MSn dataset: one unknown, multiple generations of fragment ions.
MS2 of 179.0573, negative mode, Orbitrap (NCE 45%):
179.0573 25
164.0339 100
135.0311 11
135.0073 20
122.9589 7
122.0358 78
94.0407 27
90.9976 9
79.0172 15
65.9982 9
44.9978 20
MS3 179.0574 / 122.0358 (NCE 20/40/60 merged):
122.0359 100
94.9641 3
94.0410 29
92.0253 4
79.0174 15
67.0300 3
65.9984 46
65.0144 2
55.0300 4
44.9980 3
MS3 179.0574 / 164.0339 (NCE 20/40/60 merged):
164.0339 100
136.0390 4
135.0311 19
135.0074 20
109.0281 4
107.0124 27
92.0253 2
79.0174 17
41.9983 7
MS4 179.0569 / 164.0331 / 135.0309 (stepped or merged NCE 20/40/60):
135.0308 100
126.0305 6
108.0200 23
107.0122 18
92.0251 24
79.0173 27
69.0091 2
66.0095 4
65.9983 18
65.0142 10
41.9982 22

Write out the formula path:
C7H7N4O2-, minus C2H3NO gives C5H4N3O-
C7H7N4O2-, minus CH3 gives C6H4N4O2-, minus CHO gives C5H3N4O-
- Which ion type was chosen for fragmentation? [M-H]-
- What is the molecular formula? C7H8N4O2
- What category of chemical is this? Purines and purine derivatives
- What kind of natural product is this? Alkaloids; Pseudoalkaloids; Purine alkaloids
- Name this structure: theophylline
- Propose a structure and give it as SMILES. c12[nH]cnc1n(C)c(=O)n(C)c2=O
- Which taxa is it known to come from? Paullinia cupana, Ilex paraguariensis, Theobroma cacao, Camellia sinensis and others
